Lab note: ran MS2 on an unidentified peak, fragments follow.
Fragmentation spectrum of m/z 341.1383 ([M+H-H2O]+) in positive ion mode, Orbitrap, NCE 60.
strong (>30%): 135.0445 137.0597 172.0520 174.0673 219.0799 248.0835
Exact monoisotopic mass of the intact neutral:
358.1416
Composition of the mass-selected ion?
C20H21O5+
Formula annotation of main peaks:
219.0799 C16H11O+; 174.0673 C11H10O2+; 137.0597 C8H9O2+
Determine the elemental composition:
C20H22O6
Biosynthetic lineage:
Terpenoids; Sesquiterpenoids
Suggested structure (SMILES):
C=C1C(=O)OC2C3C(C)=CC(=O)C3=C(C)C(OC(=O)C(C)=CC)C(O)C12
Identified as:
Deoxypumilin
